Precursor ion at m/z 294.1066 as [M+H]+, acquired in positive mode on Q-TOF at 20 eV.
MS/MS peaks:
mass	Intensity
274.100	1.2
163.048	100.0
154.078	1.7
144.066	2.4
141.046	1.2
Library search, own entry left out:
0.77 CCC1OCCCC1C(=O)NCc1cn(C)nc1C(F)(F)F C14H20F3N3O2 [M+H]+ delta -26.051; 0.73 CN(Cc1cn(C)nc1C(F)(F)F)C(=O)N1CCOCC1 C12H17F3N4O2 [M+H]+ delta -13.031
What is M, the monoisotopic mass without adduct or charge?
293.0987
Formula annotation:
C11H14F3N3O3
Tentative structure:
O=C(C(C)C(=O)O)N(C)Cc1cn(C)nc1C(F)(F)F
